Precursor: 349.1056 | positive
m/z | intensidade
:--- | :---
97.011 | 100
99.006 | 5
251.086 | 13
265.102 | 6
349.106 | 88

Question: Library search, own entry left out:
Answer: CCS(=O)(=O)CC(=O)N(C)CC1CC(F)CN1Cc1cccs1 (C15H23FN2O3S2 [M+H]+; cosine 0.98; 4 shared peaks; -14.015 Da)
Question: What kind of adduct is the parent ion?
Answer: [M+H]+
Question: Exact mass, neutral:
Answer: 348.0978
Question: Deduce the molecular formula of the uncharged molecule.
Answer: C14H21FN2O3S2
Question: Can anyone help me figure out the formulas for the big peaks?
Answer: 265.102 C10H18FN2O3S+; 251.086 C9H16FN2O3S+; 97.011 C5H5S+
Question: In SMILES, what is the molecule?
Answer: CN(CC1CC(F)CN1Cc1cccs1)C(=O)CS(C)(=O)=O
Question: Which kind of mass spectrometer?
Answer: Bruker timsTOF Pro 2
Question: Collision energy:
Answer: 20 eV
Question: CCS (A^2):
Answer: 170.9
